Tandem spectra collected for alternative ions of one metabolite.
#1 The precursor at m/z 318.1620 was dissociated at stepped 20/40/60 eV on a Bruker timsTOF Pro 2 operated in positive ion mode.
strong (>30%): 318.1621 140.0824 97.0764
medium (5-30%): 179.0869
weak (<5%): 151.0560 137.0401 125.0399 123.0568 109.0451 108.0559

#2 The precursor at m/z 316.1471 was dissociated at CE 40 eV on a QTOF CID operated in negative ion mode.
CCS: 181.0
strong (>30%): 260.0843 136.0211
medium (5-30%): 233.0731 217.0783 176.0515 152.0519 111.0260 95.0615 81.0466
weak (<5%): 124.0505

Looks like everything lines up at 317.1547 from 318.1620 as [M+H]+; 317.1544 from 316.1471 as [M-H]- neutral.
{"formula": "C17H20FN3O2", "fragments": "from the [M+H]+ precursor, 179.0869 C11H12FO+, 140.0824 C6H10N3O+, 125.0399 C7H6FO+, 108.0559 C5H6N3+, 97.0764 C5H9N2+", "smiles": "Cc1cc(C(=O)NC2CC(C)(C)Oc3cc(F)ccc32)n(C)n1"}
